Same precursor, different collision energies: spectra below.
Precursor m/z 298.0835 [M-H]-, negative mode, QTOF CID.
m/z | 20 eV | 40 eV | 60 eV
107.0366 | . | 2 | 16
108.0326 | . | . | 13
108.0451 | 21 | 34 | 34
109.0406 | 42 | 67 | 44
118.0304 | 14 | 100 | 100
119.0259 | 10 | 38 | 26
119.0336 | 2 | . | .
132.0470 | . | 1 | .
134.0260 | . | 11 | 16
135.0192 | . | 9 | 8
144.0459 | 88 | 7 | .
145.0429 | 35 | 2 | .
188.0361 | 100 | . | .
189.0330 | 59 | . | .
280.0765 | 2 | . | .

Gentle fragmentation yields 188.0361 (C10H6NO3-) as the main ion, while stronger fragmentation makes 118.0304 (C7H4NO-) the main ion.
Q: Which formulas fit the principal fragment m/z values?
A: 188.0361 C10H6NO3-, 145.0429 C8H5N2O-, 144.0459 C9H6NO-, 134.0260 C7H4NO2-, 119.0259 C6H3N2O-, 118.0304 C7H4NO-, 109.0406 C5H5N2O-, 108.0451 C6H6NO-
Q: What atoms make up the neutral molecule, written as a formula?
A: C15H13N3O4
Q: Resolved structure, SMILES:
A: O=C(CC1Oc2ccccc2NC1=O)Nc1cccnc1O
